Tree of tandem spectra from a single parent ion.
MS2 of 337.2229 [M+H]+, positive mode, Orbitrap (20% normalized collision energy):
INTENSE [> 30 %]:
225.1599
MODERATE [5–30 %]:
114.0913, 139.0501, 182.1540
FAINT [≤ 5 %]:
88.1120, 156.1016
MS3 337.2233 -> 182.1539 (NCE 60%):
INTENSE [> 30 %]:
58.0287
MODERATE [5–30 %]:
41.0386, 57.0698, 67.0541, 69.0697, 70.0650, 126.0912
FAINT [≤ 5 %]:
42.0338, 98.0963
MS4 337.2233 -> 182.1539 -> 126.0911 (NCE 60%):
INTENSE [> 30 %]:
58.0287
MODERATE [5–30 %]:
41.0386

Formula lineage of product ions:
C17H29N4O3+ -(C6H9N3O2)-> C11H20NO+ -(C4H8)-> C7H12NO+
Elemental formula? C17H28N4O3
Inferred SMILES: CCCCN(C)C(=O)C1CCN(C(=O)c2cn(C)c(=O)n2C)CC1
